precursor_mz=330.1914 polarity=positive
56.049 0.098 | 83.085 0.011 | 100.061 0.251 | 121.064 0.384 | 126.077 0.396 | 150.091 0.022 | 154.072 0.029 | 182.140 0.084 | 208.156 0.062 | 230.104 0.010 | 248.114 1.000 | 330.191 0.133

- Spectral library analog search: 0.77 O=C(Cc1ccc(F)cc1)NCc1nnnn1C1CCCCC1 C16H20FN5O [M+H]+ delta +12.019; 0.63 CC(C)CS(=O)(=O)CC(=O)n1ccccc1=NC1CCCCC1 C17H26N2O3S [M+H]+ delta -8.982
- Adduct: [M+H]+
- Formulas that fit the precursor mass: C12H23F4N5O (+0.8 ppm), C14H27ClF3N3 (-1.3 ppm), C14H29F2NO3S (+1.5 ppm), C17H23N5O2 (-3.2 ppm), C9H25ClFN9O (-4.1 ppm); 15 CHNOPSFCl formulas within 5 ppm
- what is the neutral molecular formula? C17H23N5O2
- Which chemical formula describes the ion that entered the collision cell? C17H24N5O2+
- Proposed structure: CC(Oc1ccccc1)C(=O)NCc1nnnn1C1CCCCC1
- Instrument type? Orbitrap ID-X
- Collision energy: 20% (normalized)
